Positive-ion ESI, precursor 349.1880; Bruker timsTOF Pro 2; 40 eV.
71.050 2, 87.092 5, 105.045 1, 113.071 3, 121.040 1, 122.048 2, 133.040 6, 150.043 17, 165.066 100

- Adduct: [M+H]+
- Formula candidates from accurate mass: C18H20N8 (-1.1 ppm), C17H24N4O4 (+2.8 ppm), C15H21FN8O (-4.3 ppm), C12H24F4N4O3 (+6.5 ppm), C19H28ClF3 (-7.0 ppm); 39 CHNOPSFCl formulas within 10 ppm
- Molecular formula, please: C17H24N4O4
- Tentative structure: COc1ccc(NC(=O)N2CCN(C(=O)C3CCCO3)CC2)c(C)n1
